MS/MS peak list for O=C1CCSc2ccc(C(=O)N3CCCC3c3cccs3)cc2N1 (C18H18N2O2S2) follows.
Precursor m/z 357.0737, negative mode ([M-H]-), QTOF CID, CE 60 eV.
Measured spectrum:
148.994|1.000; 205.003|0.049; 205.007|0.260; 205.011|0.059; 231.022|0.031; 329.044|0.038
CCS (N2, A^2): 189.6
